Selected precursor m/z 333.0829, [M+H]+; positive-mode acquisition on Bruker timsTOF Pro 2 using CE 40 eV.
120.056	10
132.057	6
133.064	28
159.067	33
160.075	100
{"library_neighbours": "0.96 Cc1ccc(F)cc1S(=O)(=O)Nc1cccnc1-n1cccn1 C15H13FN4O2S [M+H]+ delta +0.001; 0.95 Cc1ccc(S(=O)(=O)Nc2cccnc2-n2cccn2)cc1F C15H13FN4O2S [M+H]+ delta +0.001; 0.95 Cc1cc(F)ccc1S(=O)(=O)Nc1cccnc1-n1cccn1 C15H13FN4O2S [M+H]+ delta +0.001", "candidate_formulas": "C7H18ClFN8S2 (-3.7 ppm), C9H12F4N4O5 (+3.7 ppm), C15H13FN4O2S (+3.9 ppm), C12H17N2O7P (-5.2 ppm), C18H12N4OS (+7.4 ppm); 90 CHNOPSFCl formulas within 10 ppm", "formula": "C15H13FN4O2S", "fragments": "159.067 C8H7N4+", "smiles": "n1(-c2ncccc2NS(=O)(=O)c2cc(C)ccc2F)cccn1"}
